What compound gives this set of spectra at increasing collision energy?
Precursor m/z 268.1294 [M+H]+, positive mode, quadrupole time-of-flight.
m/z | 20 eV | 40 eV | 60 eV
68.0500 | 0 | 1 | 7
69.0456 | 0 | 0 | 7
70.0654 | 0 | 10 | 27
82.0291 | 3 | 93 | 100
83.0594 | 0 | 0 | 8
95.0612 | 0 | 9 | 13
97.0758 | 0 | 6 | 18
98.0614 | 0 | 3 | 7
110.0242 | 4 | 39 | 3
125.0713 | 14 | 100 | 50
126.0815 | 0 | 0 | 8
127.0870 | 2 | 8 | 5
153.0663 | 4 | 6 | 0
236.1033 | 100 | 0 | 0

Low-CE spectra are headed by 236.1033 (C11H14N3O3+); high-CE spectra are headed by 82.0291 (C4H4NO+).
{"fragments": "236.1033 C11H14N3O3+; 125.0713 C6H9N2O+; 110.0242 C5H4NO2+; 97.0758 C5H9N2+; 95.0612 C5H7N2+; 82.0291 C4H4NO+; 70.0654 C4H8N+", "formula": "C12H17N3O4", "smiles": "O=C(c1cc(C)no1)N1CCN(CCOC)C(=O)C1"}
